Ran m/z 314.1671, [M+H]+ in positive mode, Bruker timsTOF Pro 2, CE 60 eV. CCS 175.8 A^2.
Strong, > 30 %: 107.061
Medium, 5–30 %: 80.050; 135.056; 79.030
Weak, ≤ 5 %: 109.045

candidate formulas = C10H22ClF2N7 (+1.6 ppm), C18H20FN3O (+2.5 ppm), C9H24ClN7O3 (-9.9 ppm); 27 CHNOPSFCl formulas within 10 ppm
formula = C18H20FN3O
smiles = O=C(CCc1ccncn1)N1CCCCC1c1ccc(F)cc1
name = 1-[2-(4-fluorophenyl)piperidin-1-yl]-3-(pyrimidin-4-yl)propan-1-one
